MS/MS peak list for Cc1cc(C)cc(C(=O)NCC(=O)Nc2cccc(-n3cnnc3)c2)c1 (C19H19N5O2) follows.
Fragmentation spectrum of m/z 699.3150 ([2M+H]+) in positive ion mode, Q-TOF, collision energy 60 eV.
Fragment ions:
105.069 11 C8H9+
133.066 100 C9H9O+
161.083 10 C8H9N4+
162.093 2 C10H12NO+
350.163 7 C19H20N5O2+
Ion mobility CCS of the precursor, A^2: 286.6
